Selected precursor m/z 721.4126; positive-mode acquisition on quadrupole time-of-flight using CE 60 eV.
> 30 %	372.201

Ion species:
[2M+Na]+
Write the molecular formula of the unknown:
C17H27N5O3
Which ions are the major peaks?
372.201 C17H27N5NaO3+
